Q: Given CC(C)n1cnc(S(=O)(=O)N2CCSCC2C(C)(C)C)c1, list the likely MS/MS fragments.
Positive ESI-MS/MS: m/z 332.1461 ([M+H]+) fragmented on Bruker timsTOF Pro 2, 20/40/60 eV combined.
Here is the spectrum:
strong (>30%): 173.039 250.069 [C8H16N3O2S2+] 262.069 [C9H16N3O2S2+] 332.147 [C14H26N3O2S2+]
medium (5-30%): 81.070 [C6H9+] 83.086 [C6H11+] 88.022 [C3H6NS+] 115.058 [C6H11S+] 130.992 [C3H3N2O2S+] 143.090 [C8H15S+] 190.066 202.065 [C7H12N3O2S+]
